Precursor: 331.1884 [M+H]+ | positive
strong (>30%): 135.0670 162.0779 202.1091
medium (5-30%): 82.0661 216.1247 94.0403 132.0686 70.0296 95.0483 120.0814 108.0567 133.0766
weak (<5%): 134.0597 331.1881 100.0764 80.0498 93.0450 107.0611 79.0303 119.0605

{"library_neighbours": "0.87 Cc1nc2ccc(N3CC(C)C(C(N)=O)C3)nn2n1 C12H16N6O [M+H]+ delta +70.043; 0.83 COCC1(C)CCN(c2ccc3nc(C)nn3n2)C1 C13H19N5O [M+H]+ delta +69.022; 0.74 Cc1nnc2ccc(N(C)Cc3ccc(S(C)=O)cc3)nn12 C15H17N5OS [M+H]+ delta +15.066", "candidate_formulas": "C16H22N6O2 (+2.1 ppm), C13H28F2N2O3S (+6.8 ppm), C9H27N6O5P (+9.3 ppm); 37 CHNOPSFCl formulas within 10 ppm", "formula": "C16H22N6O2", "fragments": "216.1247 C11H14N5+, 202.1091 C10H12N5+, 162.0779 C7H8N5+, 135.0670 C6H7N4+, 132.0686 C8H8N2+, 95.0483 C6H7O+, 82.0661 C5H8N+, 70.0296 C3H4NO+", "diagnostic_ions": "100.0764 = methylene-morpholinium", "smiles": "Cc1nc2ccc(N3CC(C)C(C(=O)N4CCOCC4)C3)nn2n1", "instrument": "Bruker timsTOF Pro 2", "collision_energy": "60 eV", "ccs": "184.9"}
